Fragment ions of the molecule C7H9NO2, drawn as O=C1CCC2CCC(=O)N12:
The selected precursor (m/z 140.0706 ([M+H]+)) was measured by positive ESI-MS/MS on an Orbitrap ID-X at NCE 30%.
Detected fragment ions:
Big peaks [30-100%] | 55.0177 [C3H3O+],97.0646 [C6H9O+],122.0599 [C7H8NO+],140.0705 [C7H10NO2+]
Mid-size peaks [5-30%] | 67.0540 [C5H7+],69.0696 [C5H9+],70.0649 [C4H8N+],79.0540 [C6H7+],81.0332 [C5H5O+],84.0441 [C4H6NO+],94.0649 [C6H8N+],95.0489 [C6H7O+],96.0441 [C5H6NO+],112.0755 [C6H10NO+]
